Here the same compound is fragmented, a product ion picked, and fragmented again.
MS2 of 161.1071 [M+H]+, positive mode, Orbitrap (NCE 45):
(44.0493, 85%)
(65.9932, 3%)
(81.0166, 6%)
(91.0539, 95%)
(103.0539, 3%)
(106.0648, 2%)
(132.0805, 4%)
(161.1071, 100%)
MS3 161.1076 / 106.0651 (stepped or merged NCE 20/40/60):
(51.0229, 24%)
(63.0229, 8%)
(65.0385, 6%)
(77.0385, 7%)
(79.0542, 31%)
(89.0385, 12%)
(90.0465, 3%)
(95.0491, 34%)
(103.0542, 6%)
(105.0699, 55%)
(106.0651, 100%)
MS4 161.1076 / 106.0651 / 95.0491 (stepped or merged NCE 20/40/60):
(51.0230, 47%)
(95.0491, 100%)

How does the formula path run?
C10H13N2+, minus C3H5N gives C7H8N+
formula: C10H12N2
smiles: C1CNC(Cc2ccccc2)=N1
name: 2-(phenylmethyl)-4,5-dihydro-1H-imidazol-3-ium
